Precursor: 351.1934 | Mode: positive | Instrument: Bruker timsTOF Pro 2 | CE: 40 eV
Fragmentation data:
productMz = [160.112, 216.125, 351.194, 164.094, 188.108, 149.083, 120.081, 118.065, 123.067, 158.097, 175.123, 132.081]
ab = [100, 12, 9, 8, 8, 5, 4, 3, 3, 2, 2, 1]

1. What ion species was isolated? [M+H]+
2. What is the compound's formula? C19H22N6O
3. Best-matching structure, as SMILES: CCc1cc(NC2CCCN(c3ccc(C)cc3)C2=O)n2ncnc2n1
